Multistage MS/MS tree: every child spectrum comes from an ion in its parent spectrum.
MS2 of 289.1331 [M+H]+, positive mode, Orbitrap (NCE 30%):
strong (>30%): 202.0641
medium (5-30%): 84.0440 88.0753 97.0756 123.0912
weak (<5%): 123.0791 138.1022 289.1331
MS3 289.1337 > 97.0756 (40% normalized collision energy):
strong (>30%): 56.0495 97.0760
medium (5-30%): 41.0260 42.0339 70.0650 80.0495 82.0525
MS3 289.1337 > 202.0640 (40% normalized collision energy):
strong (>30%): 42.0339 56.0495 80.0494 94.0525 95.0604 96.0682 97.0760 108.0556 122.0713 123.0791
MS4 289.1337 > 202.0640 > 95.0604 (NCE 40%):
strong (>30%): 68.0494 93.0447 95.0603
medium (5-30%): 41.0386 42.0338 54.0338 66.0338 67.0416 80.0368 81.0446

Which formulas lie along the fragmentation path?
C11H21N4O3S+ -(C6H12N2O3S)-> C5H9N2+
C11H21N4O3S+ -(C4H9NO)-> C7H12N3O2S+ -(C2H5NO2S)-> C5H7N2+
Formula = C11H20N4O3S
Smiles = Cc1nn(C)cc1C(C)NS(=O)(=O)N1CCOCC1
